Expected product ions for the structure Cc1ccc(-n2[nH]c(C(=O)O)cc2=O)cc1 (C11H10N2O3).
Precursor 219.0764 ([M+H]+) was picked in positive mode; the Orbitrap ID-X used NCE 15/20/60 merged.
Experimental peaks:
strong (>30%): 219.0764
medium (5-30%): 79.0539 91.0539 95.0489 103.0539 118.0649 146.0598 201.0658
weak (<5%): 53.0020 68.0128 77.0383 103.0414 105.0445 106.0648 130.0524 130.0649
